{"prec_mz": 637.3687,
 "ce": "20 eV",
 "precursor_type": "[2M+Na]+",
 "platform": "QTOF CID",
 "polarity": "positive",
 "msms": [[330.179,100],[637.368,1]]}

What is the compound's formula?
C16H25N3O3
What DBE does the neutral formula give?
6
